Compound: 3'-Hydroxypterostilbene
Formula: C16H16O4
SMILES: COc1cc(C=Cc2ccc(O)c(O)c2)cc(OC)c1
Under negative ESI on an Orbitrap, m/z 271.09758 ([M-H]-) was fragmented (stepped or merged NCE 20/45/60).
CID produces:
x=271.09646 y=1000 [C16H15O4-]; x=255.06523 y=351 [C15H11O4-]; x=240.04193 y=349 [C14H8O4-]; x=213.05502 y=78 [C13H9O3-]; x=212.04719 y=71 [C13H8O3-]; x=241.04962 y=60 [C14H9O4-]; x=197.05999 y=59 [C13H9O2-]; x=185.06020 y=51; x=256.07315 y=38 [C15H12O4-]; x=171.04462 y=34; x=196.05240 y=30 [C13H8O2-]; x=199.03933 y=30; x=195.04443 y=21 [C13H7O2-]
